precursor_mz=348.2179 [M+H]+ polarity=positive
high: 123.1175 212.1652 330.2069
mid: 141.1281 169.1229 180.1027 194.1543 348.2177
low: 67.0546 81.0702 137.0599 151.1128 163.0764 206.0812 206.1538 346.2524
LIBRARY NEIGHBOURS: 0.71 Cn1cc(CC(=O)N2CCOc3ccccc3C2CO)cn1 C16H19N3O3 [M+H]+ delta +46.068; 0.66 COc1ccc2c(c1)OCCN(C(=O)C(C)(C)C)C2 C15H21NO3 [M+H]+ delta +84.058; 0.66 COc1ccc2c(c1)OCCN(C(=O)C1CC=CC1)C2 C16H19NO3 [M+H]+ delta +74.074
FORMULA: C20H29NO4
FRAGMENTS: 330.2069 C20H28NO3+, 212.1652 C12H22NO2+, 180.1027 C10H14NO2+, 169.1229 C10H17O2+, 123.1175 C9H15+
SMILES: COc1ccc2c(c1)OCCN(C(=O)C(C)(C)C1CCC(O)CC1)C2
INSTRUMENT: Bruker timsTOF Pro 2
COLLISION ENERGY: 20 eV
CCS: 183.1
